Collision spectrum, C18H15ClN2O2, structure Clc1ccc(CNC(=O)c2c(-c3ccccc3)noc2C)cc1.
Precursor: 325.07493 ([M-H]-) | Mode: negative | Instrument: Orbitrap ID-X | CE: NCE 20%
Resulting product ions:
[67.96652, 4],[82.02924, 15],[116.05035, 4],[135.99506, 22],[138.01080, 9],[158.06018, 100],[166.00552, 40],[325.07361, 95]
